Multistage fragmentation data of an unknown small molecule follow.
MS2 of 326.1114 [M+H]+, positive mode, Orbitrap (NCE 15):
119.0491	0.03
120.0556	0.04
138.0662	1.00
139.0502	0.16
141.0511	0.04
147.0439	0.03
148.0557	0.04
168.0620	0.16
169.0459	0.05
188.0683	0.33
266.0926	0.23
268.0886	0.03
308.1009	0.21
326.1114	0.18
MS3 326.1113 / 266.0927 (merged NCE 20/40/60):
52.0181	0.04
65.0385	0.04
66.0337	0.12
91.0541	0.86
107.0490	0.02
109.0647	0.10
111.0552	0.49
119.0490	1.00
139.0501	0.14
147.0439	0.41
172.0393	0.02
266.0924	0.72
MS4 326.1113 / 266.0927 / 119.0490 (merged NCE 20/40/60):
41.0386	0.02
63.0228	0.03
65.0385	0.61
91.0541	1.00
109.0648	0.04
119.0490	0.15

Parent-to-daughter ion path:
C15H15F3N3O2+, minus F3H3 gives C15H12N3O2+, minus C7H5N3O gives C8H7O+
Neutral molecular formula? C15H14F3N3O2. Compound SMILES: Cc1cnc(C(=O)NC(CO)c2ccccc2C(F)(F)F)cn1.
